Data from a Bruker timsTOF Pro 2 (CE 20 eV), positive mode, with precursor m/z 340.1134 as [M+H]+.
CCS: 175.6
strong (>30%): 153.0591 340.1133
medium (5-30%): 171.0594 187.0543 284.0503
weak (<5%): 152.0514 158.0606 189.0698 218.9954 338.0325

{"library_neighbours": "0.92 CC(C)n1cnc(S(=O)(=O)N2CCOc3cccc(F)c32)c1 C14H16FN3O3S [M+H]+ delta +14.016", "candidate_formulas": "C15H18FN3O3S (+2.5 ppm), C20H15F2NO2 (-2.8 ppm), C12H23Cl2N5S (+3.0 ppm), C9H19FN7O2PS (+5.5 ppm), C12H20Cl2FN5O (+9.5 ppm); 74 CHNOPSFCl formulas within 10 ppm", "formula": "C15H18FN3O3S", "rdbe": "8", "groups": "aniline nitrogen; sulfonamide; benzene ring; imidazole; aryl fluoride", "smiles": "c1ccc2c(c1F)N(S(=O)(=O)c1cn(C(C)CC)cn1)CCO2"}
